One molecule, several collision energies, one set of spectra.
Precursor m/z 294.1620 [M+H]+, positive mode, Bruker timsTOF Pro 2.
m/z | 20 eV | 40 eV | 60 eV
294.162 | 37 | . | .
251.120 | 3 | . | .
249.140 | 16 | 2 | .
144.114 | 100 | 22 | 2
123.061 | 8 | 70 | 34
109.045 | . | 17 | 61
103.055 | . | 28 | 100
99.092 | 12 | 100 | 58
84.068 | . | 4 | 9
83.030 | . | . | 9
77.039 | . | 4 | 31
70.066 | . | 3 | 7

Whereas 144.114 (C6H14N3O+) is the most intense fragment under gentle conditions, 103.055 (C8H7+) prevails under harsh ones.
{"formula": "C15H20FN3O2", "smiles": "NC(=O)CN1CCN(C(=O)CCc2ccccc2F)CC1"}
